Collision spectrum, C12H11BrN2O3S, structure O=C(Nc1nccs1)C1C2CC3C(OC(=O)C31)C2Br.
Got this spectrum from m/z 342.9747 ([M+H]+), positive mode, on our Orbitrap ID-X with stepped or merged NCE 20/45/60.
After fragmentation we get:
Mass                 RelativeIntensity    Ion
==============================================================
91.0539              54                   C7H7+
92.0617              9                    C7H8+
101.0165             93                   C3H5N2S+
126.9958             4                    C4H3N2OS+
170.9805             9                    C7H8Br+
189.0481             2                    C10H9N2S+
202.9275             3
260.9758             2
296.9696             5                    C11H10BrN2OS+
342.9743             100                  C12H12BrN2O3S+
